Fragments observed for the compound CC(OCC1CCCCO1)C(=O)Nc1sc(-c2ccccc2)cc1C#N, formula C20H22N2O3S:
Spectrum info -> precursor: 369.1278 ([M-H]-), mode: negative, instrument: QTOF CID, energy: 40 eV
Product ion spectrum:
strong (>30%): 198.0258 [C11H6N2S-] 369.1285 [C20H21N2O3S-]
medium (5-30%): 165.0462 253.0442 [C14H9N2OS-]
weak (<5%): 172.0226 [C10H6NS-] 255.0234 [C13H7N2O2S-]
Ion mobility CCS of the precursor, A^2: 194.6
